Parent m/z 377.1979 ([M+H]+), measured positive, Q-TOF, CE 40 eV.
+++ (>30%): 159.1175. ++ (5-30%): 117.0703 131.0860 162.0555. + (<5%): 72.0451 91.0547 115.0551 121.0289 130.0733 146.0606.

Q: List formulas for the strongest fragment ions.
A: 159.1175 C12H15+, 131.0860 C10H11+, 117.0703 C9H9+
Q: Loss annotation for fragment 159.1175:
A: C10H10N4O2
Q: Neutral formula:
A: C22H24N4O2
Q: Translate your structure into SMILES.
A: CC(NC(=O)CCn1nnc2ccccc2c1=O)c1ccc2c(c1)CCCC2
